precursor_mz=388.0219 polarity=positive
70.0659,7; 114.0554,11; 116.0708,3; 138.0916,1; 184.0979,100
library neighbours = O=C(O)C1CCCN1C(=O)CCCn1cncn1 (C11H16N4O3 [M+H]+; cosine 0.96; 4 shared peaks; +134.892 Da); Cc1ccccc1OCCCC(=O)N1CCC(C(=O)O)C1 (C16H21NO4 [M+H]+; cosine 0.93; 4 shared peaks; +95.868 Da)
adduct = [M+H]+
neutral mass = 387.0140
formula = C15H18BrNO4S
diagnostic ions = 70.0659 = pyrrolinium (proline/pyrrolidine immonium)
smiles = O=C(O)C1CCCN1C(=O)CCCS(=O)c1ccc(Br)cc1
instrument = Bruker timsTOF Pro 2
collision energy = 40 eV
ccs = 178.4
